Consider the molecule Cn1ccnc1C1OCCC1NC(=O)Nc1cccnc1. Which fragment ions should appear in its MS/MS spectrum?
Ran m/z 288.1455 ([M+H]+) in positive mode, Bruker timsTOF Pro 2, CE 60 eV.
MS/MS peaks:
MZ,RA
121.0402,1000
123.0921,141
95.0609,109
78.0346,98
97.0766,63
109.0767,60
93.0454,58
83.0608,49
96.0685,47
94.0291,47
107.0609,45
121.0768,45
133.0764,39
150.1031,37
123.0560,35
176.0824,35
